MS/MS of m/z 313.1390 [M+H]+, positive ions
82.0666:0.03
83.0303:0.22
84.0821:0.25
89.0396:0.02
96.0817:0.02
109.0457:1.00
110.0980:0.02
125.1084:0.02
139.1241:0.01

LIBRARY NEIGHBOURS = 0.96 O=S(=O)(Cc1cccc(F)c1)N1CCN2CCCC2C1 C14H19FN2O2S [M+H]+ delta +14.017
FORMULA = C15H21FN2O2S
PRECURSOR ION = C15H22FN2O2S+
FRAGMENTS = 109.0457 C7H6F+; 84.0821 C5H10N+
RDBE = 6
GROUPS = tertiary amine; sulfonamide; benzene ring; piperazine; pyrrolidine; aryl fluoride
SMILES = CC1CN2CCCC2CN1S(=O)(=O)Cc1cccc(F)c1
INSTRUMENT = Bruker timsTOF Pro 2
COLLISION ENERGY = 60 eV
CCS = 169.3
